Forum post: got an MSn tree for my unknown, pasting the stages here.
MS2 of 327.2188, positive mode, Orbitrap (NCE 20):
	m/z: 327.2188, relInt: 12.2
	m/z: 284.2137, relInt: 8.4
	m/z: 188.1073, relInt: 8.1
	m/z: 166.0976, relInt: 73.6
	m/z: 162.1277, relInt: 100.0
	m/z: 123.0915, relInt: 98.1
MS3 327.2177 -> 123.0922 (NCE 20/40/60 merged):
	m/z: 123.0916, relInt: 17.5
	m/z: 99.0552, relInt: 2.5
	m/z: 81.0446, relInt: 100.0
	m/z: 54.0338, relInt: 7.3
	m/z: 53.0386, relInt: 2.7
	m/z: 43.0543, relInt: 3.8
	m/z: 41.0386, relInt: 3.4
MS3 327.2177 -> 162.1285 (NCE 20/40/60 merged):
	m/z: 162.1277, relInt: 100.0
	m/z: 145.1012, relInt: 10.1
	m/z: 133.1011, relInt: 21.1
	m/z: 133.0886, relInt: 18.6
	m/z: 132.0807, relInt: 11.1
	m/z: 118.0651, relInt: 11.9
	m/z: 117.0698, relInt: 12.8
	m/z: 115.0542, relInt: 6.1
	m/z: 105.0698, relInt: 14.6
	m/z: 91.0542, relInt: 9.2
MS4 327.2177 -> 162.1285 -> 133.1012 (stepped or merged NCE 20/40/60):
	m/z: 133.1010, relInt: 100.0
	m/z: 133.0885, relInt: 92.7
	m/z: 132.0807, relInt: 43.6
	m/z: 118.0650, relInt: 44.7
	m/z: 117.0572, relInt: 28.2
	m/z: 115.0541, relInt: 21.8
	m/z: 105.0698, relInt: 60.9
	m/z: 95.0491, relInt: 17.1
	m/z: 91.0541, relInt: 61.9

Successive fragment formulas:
C19H27N4O+ -(C12H16N2O)-> C7H11N2+
C19H27N4O+ -(C8H11N3O)-> C11H16N+ -(CH3N)-> C10H13+
Adduct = [M+H]+
Formula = C19H26N4O
Smiles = CCc1ccc2c(c1)CCN(C(=O)NCc1ccn(C(C)C)n1)C2
